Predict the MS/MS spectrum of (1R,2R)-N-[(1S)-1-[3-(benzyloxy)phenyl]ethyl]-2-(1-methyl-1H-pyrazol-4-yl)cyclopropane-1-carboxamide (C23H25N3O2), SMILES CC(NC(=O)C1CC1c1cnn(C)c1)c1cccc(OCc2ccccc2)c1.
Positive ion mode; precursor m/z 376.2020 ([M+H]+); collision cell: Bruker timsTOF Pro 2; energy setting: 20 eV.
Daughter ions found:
# large [over 30%]
376.203 / 211.113 / 166.098
# medium [5 to 30%]
256.145 / 149.072 / 121.068 / 91.055
# small [up to 5%]
239.119 / 133.067 / 117.071 / 107.050
Collision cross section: 188.6
